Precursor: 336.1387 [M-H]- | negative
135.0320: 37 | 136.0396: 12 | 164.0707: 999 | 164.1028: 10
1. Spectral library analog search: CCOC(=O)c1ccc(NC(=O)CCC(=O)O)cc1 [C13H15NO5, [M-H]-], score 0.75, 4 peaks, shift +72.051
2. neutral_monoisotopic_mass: 337.1460
3. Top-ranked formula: C16H23N3O3S
4. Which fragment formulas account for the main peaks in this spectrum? 135.0320 C7H5NO2-
5. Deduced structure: CCOC(=O)c1ccc(NC(=S)NCCN2CCOCC2)cc1
6. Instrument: Orbitrap ID-X
7. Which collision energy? NCE 30
